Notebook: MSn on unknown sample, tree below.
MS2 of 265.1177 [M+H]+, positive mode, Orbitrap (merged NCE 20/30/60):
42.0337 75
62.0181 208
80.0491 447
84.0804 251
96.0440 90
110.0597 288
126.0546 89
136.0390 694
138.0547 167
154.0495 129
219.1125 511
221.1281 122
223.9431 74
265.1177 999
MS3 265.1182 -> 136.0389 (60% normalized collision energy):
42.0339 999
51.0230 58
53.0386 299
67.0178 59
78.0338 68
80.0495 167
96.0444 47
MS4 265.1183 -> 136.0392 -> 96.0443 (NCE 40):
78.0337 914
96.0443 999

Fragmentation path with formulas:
C13H17N2O4+ -(C6H11NO2)-> C7H6NO2+ -(C2O)-> C5H6NO+
{"formula": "C13H16N2O4", "smiles": "Cn1ccc(C(=O)N2CCCCC2C(=O)O)cc1=O"}
